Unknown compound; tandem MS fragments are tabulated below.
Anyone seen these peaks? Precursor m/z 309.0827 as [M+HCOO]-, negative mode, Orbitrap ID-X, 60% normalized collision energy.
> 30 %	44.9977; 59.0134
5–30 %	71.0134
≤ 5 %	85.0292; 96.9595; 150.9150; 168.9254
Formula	C10H16O8
Groups	lactone; alcohol; glycoside
Smiles	C1(O)C(CO)OC(OC2COC(=O)C2)C(O)C1O
Name	Kinsenoside
Main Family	Orchidaceae
